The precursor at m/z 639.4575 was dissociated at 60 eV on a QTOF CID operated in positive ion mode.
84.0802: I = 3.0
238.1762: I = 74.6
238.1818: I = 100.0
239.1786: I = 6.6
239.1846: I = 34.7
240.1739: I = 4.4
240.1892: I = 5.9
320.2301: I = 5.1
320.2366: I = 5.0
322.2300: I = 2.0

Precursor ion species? [2M+H]+. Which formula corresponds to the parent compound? C18H29N3O2. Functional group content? amide; pyrrolidine; imidazole. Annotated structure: C1CCN(C(=O)CCCC2CCOCC2)C1Cn1ccnc1C.
